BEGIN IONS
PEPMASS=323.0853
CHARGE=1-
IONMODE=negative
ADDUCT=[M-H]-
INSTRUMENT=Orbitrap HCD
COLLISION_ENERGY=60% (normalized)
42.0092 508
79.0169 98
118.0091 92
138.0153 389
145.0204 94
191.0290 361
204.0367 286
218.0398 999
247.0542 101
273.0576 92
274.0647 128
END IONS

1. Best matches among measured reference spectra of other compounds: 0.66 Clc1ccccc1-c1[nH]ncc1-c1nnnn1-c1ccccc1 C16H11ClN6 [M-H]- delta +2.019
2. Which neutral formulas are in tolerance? C10H12N8O5 (-1.5 ppm), C16H10F2N6 (-2.9 ppm), C14H19ClF2O4 (-4.4 ppm); 37 CHNOPSFCl formulas within 5 ppm
3. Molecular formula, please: C16H10F2N6
4. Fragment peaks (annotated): 247.0542 C10H5F2N6-
5. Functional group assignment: benzene ring; pyrazole; aryl fluoride
6. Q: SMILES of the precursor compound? Fc1cc(F)cc(-c2[nH]ncc2-c2nnnn2-c2ccccc2)c1
7. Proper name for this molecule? 5-[5-(3,5-difluorophenyl)-1H-pyrazol-4-yl]-1-phenyl-1H-tetraazole
